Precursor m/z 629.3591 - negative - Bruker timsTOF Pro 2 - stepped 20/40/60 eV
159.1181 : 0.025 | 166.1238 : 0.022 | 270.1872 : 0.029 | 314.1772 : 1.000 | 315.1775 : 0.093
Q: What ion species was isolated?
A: [2M-H]-
Q: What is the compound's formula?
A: C19H25NO3
Q: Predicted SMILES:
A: O=C(O)CC(c1ccccc1)C1CCN(C(=O)C2CCC2)CC1
